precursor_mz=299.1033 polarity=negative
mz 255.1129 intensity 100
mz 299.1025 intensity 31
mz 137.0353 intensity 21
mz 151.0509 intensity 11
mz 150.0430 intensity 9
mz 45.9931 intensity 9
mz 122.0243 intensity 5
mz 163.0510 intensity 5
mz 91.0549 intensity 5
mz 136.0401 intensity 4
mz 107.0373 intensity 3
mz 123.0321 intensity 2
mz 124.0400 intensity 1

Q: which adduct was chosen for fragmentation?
[M-H]-
Exact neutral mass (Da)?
300.1110
What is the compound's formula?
C16H16N2O4
Name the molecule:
NPPB
Structure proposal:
O=C(O)c1cc([N+](=O)[O-])ccc1NCCCc1ccccc1
Instrument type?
Orbitrap ID-X
CE:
NCE 20/30/60 merged
